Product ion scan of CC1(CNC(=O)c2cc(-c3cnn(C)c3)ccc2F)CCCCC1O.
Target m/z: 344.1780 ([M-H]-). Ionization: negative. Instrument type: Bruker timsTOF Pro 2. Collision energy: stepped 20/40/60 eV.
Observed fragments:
344.178[999]|155.061[393]|175.068[298]|168.103[260]|324.172[174]|111.082[158]|128.050[152]|113.026[59]|148.056[29]|105.046[21]
CCS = 190.8
